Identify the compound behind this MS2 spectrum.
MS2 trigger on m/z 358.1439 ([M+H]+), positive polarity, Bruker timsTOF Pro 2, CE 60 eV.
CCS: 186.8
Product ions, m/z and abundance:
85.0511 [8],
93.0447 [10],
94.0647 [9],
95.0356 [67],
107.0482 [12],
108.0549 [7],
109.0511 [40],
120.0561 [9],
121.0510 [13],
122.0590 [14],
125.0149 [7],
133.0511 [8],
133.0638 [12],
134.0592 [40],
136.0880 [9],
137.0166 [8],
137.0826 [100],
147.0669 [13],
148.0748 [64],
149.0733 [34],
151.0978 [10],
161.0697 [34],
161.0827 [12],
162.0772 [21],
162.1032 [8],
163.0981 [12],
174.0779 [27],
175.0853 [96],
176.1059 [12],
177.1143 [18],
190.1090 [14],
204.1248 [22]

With [M+H]+ as the ion type, we get M = 358.1439 - 1.0073 = 357.1366.
formula_candidates=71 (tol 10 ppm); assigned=C18H20ClN5O; error=+2.8 ppm; rdbe=11
Sub-formulas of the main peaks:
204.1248 C10H14N5+, loss of C8H7ClO
190.1090 C9H12N5+, loss of C9H9ClO
174.0779 C8H8N5+, loss of C10H13ClO
162.0772 C7H8N5+, loss of C11H13ClO
161.0827 C8H9N4+, loss of C10H12ClNO
148.0748 C9H10NO+, loss of C9H11ClN4
147.0669 C7H7N4+, loss of C11H14ClNO
134.0592 C8H8NO+, loss of C10H13ClN4
121.0510 C5H5N4+, loss of C13H16ClNO
Interpreted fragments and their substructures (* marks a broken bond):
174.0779 *N(*)c1cc(CCC)nc2ncnn12
161.0827 *c1cc(CCC)nc2ncnn12
147.0669 *CCc1cc(*)n2ncnc2n1
121.0510 *c1cc(*)n2ncnc2n1
ID: N1(c2cc(CCC)nc3ncnn23)CCOC(c2cccc(Cl)c2)C1  FORMULA: C18H20ClN5O
